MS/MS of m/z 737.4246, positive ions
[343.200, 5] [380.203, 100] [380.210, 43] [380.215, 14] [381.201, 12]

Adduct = [2M+Na]+
Formula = C19H27N5O2
Instrument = Bruker timsTOF Pro 2
Collision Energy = 20 eV
Ccs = 276.8
